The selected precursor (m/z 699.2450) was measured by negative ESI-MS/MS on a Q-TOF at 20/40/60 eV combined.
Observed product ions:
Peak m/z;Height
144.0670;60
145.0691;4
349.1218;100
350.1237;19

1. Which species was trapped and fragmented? [2M-H]-
2. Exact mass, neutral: 350.1278
3. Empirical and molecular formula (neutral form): C17H19FN2O5
4. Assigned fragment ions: 144.0670 C6H10NO3-
5. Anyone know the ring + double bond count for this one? 9
6. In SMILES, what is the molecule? C1CN(c2ccc(F)cc2)C(=O)C1C(=O)N1CCC(O)(C(=O)O)CC1
